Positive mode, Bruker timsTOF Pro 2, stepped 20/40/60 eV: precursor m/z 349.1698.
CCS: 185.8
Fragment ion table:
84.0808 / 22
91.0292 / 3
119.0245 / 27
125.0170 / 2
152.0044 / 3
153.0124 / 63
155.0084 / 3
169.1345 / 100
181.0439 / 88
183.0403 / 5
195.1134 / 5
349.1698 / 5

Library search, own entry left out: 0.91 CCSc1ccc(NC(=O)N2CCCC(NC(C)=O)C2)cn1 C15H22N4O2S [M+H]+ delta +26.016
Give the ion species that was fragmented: [M+H]+
Elemental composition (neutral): C17H24N4O2S
What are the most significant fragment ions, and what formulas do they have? 181.0439 C8H9N2OS+; 169.1345 C9H17N2O+; 153.0124 C6H5N2OS+
What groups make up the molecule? lactam, urea, thioether, pyridine, piperidine
Resolved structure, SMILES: CCSc1ccc(NC(=O)N2CCCC(N3CCCC3=O)C2)cn1
